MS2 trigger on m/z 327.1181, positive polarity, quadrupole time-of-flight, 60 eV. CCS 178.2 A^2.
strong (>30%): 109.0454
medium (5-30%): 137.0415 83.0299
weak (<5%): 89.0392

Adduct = [M+H]+
Neutral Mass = 326.1100
Candidate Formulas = C23H15FO (+0.4 ppm), C14H18N2O7 (-1.8 ppm), C15H19FN2O3S (+2.4 ppm), C7H15F5N6O3 (-5.4 ppm); 65 CHNOPSFCl formulas within 10 ppm
Formula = C15H19FN2O3S
Fragments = 109.0454 C7H6F+
Rdbe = 7
Smiles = Cc1ccc(C(=O)N2CCN3CCS(=O)(=O)CC3C2)cc1F
Name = 8-(3-fluoro-4-methylbenzoyl)-octahydro-2lambda6-pyrazino[2,1-c][1,4]thiazine-2,2-dione
